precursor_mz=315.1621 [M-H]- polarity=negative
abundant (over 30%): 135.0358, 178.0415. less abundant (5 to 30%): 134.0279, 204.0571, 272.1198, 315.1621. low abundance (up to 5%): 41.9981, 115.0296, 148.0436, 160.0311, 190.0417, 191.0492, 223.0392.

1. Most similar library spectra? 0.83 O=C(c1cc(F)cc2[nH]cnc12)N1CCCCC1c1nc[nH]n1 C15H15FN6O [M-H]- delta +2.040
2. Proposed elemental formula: C17H21FN4O
3. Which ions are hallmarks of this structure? 41.9981 = cyanate
4. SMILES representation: CN1CCC2(CCCN2C(=O)c2cc(F)cc3[nH]cnc23)CC1
5. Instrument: Orbitrap ID-X
6. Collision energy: NCE 60
